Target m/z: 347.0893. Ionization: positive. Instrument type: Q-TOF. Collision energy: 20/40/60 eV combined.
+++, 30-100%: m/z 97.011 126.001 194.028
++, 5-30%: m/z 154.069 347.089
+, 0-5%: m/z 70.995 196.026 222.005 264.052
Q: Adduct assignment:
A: [M+H]+
Q: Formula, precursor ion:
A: C17H19N2O2S2+
Q: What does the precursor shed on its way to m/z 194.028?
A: C8H11NS
Q: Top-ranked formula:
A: C17H18N2O2S2
Q: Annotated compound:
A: 5-cyclopropaneamido-N-cyclopropyl-N-[(thiophen-3-yl)methyl]thiophene-2-carboxamide
Q: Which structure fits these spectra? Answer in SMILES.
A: O=C(Nc1ccc(C(=O)N(Cc2ccsc2)C2CC2)s1)C1CC1
